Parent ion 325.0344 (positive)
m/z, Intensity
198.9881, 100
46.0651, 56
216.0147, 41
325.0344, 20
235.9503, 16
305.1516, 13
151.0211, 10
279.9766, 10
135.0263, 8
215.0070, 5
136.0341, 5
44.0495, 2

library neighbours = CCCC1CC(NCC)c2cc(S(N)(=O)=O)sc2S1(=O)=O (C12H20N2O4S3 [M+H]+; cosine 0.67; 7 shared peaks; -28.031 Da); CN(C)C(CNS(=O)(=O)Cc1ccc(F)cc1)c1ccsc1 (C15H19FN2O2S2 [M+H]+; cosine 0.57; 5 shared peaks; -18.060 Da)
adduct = [M+H]+
formula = C10H16N2O4S3
fragments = 216.0147 C8H10NO2S2+; 198.9881 C8H7O2S2+; 46.0651 C2H8N+
rdbe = 4
class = Thiophenes / 2,3,5-trisubstituted thiophenes
name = dorzolamide
smiles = CCNC1CC(C)S(=O)(=O)c2sc(S(N)(=O)=O)cc21
instrument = Orbitrap ID-X
collision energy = NCE 20%
